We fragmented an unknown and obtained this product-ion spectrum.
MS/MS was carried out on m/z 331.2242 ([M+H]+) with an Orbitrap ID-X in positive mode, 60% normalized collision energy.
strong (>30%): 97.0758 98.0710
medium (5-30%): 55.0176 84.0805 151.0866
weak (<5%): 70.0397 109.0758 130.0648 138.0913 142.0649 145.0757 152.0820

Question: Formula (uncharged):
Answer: C17H26N6O
Question: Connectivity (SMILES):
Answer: N1(C(=O)CCn2nc(C)cc2C)CCCCC1c1nncn1CC
Question: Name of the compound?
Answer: 3-(3,5-DIMETHYL-1H-PYRAZOL-1-YL)-1-[2-(4-ETHYL-4H-1,2,4-TRIAZOL-3-YL)PIPERIDIN-1-YL]PROPAN-1-ONE
